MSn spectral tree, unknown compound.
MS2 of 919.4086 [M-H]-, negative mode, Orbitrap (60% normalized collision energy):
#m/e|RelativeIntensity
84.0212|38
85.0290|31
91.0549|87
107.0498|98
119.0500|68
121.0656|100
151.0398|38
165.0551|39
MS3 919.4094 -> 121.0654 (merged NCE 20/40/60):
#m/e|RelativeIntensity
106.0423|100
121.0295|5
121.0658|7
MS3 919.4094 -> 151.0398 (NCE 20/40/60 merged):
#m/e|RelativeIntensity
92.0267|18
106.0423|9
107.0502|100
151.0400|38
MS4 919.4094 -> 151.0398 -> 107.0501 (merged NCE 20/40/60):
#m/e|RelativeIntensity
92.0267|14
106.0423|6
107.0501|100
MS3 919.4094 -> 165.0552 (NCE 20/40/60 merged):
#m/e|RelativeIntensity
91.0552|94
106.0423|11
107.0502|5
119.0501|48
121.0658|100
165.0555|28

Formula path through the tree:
C50H63O16- -(C42H54O15)-> C8H9O-
C50H63O16- -(C41H54O13)-> C9H9O3-
Formula: C50H64O16
Smiles: COc1cccc(C)c1C(=O)OC1CC(OC2C(O)CC(OC3CCCC4C3C=CC3CCCCC=CC5C=C(C(=O)O)C(C)CC56OC(=O)C(=C6O)OC(=O)C34C)OC2C)OC(C)C1O
Name: Deschlorothricin
